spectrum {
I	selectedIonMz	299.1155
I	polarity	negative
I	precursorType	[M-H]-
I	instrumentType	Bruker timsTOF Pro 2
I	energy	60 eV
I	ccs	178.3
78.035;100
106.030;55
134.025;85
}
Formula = C15H16N4O3
Fragments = 134.025 C7H4NO2-, 106.030 C6H4NO-, 78.035 C5H4N-
Groups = amide, nitrile, benzene ring
Smiles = Cc1nnc(COc2ccc(NC(=O)C(C)(C)C#N)cc2)o1
